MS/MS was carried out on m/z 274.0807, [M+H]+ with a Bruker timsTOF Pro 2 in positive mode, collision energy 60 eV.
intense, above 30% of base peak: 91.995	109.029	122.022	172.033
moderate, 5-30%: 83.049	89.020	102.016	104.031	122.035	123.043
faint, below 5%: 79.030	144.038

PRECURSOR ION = C11H11F3N3O2+
FORMULA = C11H10F3N3O2
RDBE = 7
SMILES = Cc1occc1C(=O)Nc1cc(C(F)(F)F)n(C)n1
NAME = 2-methyl-N-[1-methyl-5-(trifluoromethyl)-1H-pyrazol-3-yl]furan-3-carboxamide
